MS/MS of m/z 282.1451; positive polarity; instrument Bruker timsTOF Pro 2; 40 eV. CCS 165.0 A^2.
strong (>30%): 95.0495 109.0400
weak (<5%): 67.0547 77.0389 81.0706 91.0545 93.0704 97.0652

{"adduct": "[M+H]+", "candidate_formulas": "C13H25ClFNS (-0.7 ppm), C13H19N3O4 (+1.0 ppm), C14H15N7 (-3.8 ppm), C11H24FN3S2 (-6.2 ppm); 16 CHNOPSFCl formulas within 10 ppm", "formula": "C13H19N3O4", "groups": "carboxylic acid, amide, pyrazole", "smiles": "Cn1ccc(C(=O)NCC(C(=O)O)C2CCOCC2)n1"}
